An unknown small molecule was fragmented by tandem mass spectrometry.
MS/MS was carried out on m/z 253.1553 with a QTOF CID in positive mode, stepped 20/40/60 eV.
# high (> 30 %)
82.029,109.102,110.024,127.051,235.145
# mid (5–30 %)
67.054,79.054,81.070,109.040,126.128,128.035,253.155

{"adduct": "[M+H]+", "neutral_mass": "252.1474", "precursor_ion": "C13H21N2O3+", "fragments": "235.145 C13H19N2O2+, 127.051 C5H7N2O2+, 110.024 C5H4NO2+, 109.102 C8H13+, 82.029 C4H4NO+", "neutral_losses": "H2O (water) to 235.145", "formula": "C13H20N2O3", "rdbe": "5", "groups": "amide; alcohol", "smiles": "O=C(Cc1ccon1)NC1CCCCCC1CO"}
